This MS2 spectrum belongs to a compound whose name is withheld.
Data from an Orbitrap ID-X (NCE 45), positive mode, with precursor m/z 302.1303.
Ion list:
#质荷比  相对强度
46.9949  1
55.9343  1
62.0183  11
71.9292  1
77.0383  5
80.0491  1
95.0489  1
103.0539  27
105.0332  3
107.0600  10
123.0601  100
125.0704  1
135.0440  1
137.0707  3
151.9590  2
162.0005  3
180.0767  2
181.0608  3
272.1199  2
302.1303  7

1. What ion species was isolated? [M+H]+
2. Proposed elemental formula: C16H16FN3O2
3. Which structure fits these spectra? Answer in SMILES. O=C(NCCc1ccc(F)cc1)c1cc2c(nn1)CCOC2
4. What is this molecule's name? N-[2-(4-fluorophenyl)ethyl]-5H,7H,8H-pyrano[4,3-c]pyridazine-3-carboxamide
